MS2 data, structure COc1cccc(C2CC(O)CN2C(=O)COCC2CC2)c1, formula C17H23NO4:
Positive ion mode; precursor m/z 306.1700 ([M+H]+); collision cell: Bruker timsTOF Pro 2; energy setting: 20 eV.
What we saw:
86.060 11 C4H8NO+
118.050 15 C4H8NO3+
144.064 12
159.081 55 C11H11O+
171.081 7
252.124 100 C13H18NO4+
306.171 17 C17H24NO4+
